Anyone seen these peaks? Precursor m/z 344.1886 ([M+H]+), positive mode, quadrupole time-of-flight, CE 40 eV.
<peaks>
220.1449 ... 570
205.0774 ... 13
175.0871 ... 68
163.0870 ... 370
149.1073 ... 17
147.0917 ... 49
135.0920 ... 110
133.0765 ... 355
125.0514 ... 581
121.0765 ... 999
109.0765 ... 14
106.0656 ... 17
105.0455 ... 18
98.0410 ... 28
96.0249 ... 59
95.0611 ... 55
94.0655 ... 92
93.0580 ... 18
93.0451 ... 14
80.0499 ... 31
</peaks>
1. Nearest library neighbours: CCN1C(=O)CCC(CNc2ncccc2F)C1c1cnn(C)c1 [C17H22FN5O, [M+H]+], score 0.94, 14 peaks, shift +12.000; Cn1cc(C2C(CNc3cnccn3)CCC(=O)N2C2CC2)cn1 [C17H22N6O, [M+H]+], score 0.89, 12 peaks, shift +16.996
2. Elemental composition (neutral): C18H22FN5O
3. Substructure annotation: lactam; pyridine; pyrazole; aryl fluoride
4. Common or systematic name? (5R,6S)-1-cyclopropyl-5-{[(5-fluoropyridin-2-yl)amino]methyl}-6-(1-methyl-1H-pyrazol-4-yl)piperidin-2-one
5. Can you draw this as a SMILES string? C1CC(CNc2ccc(F)cn2)C(c2cnn(C)c2)N(C2CC2)C1=O
